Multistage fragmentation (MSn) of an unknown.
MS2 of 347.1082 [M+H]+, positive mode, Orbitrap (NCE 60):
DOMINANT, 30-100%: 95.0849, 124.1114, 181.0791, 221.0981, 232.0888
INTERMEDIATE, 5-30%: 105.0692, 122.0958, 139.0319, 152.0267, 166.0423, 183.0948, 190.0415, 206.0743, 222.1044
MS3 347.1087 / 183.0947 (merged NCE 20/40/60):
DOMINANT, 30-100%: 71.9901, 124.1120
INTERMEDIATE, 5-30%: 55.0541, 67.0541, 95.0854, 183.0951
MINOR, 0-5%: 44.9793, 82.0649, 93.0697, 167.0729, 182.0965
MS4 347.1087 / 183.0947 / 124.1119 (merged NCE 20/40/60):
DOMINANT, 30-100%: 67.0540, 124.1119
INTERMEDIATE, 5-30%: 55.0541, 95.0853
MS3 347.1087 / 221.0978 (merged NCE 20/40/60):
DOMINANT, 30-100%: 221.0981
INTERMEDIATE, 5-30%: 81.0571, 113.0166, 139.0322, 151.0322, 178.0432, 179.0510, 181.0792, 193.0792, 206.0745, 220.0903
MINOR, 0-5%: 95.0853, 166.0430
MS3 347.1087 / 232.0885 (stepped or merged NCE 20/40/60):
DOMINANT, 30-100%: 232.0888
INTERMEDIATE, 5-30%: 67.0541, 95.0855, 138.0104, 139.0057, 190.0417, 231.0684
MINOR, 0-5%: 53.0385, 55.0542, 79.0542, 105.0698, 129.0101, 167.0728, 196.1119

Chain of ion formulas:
C17H20ClN4S+, minus C8H5ClN2 gives C9H15N2S+, minus CHNS gives C8H14N+
C17H20ClN4S+, minus C6H5ClN gives C11H15N3S+
C17H20ClN4S+, minus C3H5N3S gives C14H15ClN+
Chemical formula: C17H19ClN4S. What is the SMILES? CC1CCC2(CC1)C(Nc1cccc(Cl)c1)=NC(=S)N2CC#N.
